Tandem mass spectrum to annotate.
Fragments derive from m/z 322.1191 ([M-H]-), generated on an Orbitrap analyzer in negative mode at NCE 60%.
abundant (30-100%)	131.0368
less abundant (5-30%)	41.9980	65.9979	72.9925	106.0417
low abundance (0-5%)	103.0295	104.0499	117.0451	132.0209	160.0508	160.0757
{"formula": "C18H17N3O3", "name": "2-(4-ETHOXYPHENYL)-N-[3-(PYRIDIN-3-YL)-1,2-OXAZOL-5-YL]ACETAMIDE", "smiles": "CCOc1ccc(CC(=O)Nc2cc(-c3cccnc3)no2)cc1"}
